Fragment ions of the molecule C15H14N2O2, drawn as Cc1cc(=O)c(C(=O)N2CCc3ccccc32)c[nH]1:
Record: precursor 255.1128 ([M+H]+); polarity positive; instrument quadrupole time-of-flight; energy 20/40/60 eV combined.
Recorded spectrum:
80.050 [79]
92.050 [108]
108.045 [71]
120.081 [272]
136.040 [999]
255.113 [196]
CCS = 157.6
